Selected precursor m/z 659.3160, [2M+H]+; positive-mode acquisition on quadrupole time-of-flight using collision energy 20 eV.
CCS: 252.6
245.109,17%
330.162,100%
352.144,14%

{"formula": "C18H20FN3O2"}
